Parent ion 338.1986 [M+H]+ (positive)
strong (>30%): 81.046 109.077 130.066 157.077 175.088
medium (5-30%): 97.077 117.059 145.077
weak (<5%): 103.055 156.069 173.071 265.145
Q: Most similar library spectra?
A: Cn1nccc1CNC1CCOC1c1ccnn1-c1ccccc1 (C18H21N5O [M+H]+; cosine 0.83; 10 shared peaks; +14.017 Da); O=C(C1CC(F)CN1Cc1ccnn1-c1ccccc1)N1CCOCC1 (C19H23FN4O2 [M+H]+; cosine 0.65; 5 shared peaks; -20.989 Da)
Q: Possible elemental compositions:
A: C18H28ClN3O (-2.3 ppm), C19H23N5O (+3.2 ppm), C19H31NS2 (+4.5 ppm), C11H27N7O3S (+5.1 ppm); 21 CHNOPSFCl formulas within 10 ppm
Q: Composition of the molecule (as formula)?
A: C19H23N5O
Q: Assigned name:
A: (2S,3S)-N-[(1-ethyl-1H-pyrazol-5-yl)methyl]-2-(1-phenyl-1H-pyrazol-5-yl)oxolan-3-amine
Q: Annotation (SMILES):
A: CCn1nccc1CNC1CCOC1c1ccnn1-c1ccccc1
Q: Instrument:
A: Bruker timsTOF Pro 2
Q: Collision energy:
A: 40 eV
Q: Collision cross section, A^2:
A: 175.1
